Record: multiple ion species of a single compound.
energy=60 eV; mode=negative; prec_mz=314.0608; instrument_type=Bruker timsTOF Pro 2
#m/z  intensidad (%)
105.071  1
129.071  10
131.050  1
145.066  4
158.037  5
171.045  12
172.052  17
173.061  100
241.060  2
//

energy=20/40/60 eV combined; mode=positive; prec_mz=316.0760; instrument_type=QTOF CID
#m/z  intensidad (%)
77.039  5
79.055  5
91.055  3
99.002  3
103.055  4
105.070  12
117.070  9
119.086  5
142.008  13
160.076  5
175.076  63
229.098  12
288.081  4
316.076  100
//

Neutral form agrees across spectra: 315.0681 from 314.0608 as [M-H]-; 315.0687 from 316.0760 as [M+H]+.
FORMULA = C15H13N3O3S
FRAGMENTS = from the [M-H]- precursor, 173.061 C11H9O2-; 171.045 C11H7O2-; 145.066 C10H9O-; 129.071 C10H9-
SMILES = Cc1cc(C)c2c(=O)cc(C(=O)Nc3nnc(C)s3)oc2c1
